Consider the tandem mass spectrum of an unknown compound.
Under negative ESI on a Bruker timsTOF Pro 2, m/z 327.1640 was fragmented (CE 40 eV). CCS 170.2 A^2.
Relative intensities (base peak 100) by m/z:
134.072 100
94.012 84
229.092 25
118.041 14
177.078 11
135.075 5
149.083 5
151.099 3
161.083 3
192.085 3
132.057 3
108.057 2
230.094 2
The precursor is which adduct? [M-H]-. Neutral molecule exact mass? 328.1711. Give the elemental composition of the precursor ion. C15H21F2N4O2-. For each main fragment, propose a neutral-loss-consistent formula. 229.092 C9H11F2N4O-; 134.072 C7H8N3-; 94.012 C2H2F2NO-. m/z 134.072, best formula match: C7H8N3-. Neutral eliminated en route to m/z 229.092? C6H10O. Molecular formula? C15H22F2N4O2. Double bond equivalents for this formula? 6. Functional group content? amide; alcohol; piperidine. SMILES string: C1CCCC(O)(C(F)(F)C(=O)N2CCCCC2c2nc[nH]n2)C1.
